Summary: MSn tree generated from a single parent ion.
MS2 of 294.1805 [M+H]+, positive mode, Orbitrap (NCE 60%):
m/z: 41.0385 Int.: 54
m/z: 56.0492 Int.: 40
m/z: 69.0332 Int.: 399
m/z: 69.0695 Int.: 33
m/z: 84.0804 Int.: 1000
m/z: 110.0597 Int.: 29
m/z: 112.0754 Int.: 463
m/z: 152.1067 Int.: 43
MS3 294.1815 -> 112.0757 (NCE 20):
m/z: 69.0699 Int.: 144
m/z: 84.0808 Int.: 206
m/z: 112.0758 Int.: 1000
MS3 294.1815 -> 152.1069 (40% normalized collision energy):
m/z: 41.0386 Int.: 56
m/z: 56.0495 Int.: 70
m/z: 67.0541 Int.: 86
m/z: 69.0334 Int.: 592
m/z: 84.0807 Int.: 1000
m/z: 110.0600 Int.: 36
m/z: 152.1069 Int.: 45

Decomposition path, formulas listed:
C15H24N3O3+ -(C9H14N2O2)-> C6H10NO+
C15H24N3O3+ -(C6H10N2O2)-> C9H14NO+
Formula	C15H23N3O3
Smiles	N1(C(=O)C2CC2)CCCC(C(=O)N2CCNC(=O)C2C)C1
